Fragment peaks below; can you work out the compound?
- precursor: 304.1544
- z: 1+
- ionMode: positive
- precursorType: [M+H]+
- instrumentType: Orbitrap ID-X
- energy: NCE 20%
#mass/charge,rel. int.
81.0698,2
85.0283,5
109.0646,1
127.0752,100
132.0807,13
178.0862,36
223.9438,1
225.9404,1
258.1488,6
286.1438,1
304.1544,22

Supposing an [M+H]+ ion, M works out to 304.1544 - 1.0073 = 303.1471 Da.
Candidates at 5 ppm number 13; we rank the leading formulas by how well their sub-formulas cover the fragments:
C17H21NO4 +0.2 ppm, 99%
C10H21N7O2S -2.0 ppm, 95%
C11H22N5O3P +3.6 ppm, 94%
C12H22ClN5O2 +3.0 ppm, 65%
C14H22FNO5 -3.6 ppm, 65%
Final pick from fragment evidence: C17H21NO4, at +0.2 ppm, RDBE 8.
Which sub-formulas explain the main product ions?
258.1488 C16H20NO2+, loss of formic acid (or H2O + CO) (CH2O2)
178.0862 C10H12NO2+, loss of C7H10O2
132.0807 C9H10N+, loss of C8H12O4
127.0752 C7H11O2+, loss of C10H11NO2
85.0283 C4H5O2+, loss of C13H17NO2
Q: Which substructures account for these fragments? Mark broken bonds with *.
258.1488 *C1c2ccccc2CCN1C(=O)CCC1CCCO1
178.0862 *N1CCc2ccccc2C1C(=O)O
132.0807 *C1c2ccccc2CCN1*
127.0752 *C(=O)CCC1CCCO1
Annotation: O=C(O)C1c2ccccc2CCN1C(=O)CCC1CCCO1, C17H21NO4
Mirror-image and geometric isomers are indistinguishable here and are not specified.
